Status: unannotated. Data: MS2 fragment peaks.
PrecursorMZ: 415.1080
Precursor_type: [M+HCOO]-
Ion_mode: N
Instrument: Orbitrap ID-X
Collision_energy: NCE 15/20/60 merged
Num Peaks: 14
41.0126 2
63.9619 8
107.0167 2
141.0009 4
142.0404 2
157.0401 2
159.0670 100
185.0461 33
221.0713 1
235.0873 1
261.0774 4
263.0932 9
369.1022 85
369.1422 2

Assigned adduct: [M+HCOO]-. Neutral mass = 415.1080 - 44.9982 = 370.1098 Da.
Only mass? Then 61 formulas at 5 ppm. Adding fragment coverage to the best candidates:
C16H20F2N4S2 +0.1 ppm, 98%
C18H18N4O3S -0.4 ppm, 98%
C10H22N6O5S2 +1.3 ppm, 98%
C13H19ClN8OS +1.9 ppm, 98%
C11H18N10OS2 -2.3 ppm, 98%
Peak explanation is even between C18H18N4O3S and C16H20F2N4S2. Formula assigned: C18H18N4O3S (-0.4 ppm, RDBE 12).
What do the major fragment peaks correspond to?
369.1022 C18H17N4O3S-, loss of formic acid from the adduct (CH2O2)
263.0932 C15H11N4O-, loss of C4H8O4S
159.0670 C8H7N4-, loss of C11H12O5S
141.0009 C6H5O2S-, loss of C13H14N4O3
63.9619 O2S-, loss of C19H19N4O3
Our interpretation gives 2-(propane-2-sulfonyl)-N-[3-(4H-1,2,4-triazol-3-yl)phenyl]benzamide (C18H18N4O3S): CC(C)S(=O)(=O)c1ccccc1C(=O)Nc1cccc(-c2ncn[nH]2)c1
